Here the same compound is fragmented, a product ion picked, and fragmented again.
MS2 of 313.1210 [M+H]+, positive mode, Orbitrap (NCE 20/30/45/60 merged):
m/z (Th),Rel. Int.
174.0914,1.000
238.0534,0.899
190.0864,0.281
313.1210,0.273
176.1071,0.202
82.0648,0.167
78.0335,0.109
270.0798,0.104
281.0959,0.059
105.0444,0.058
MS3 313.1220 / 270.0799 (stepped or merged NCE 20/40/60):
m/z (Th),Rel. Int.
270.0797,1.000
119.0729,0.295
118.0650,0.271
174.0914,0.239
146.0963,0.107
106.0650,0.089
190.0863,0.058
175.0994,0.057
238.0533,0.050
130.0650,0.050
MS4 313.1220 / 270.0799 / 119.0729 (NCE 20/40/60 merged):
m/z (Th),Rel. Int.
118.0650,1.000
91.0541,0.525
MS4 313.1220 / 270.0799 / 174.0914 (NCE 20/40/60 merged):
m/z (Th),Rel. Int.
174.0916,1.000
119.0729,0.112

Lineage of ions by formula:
C14H21N2O4S+, minus C2H5N gives C12H16NO4S+, minus C4H7O4S gives C8H9N+
C14H21N2O4S+, minus C2H5N gives C12H16NO4S+, minus CH4O3S gives C11H12NO+
FORMULA	C14H20N2O4S
SMILES	COCCNS(=O)(=O)c1ccc(N2CCCCC2=O)cc1
NAME	N-(2-methoxyethyl)-4-(2-oxo-1-piperidinyl)benzenesulfonamide
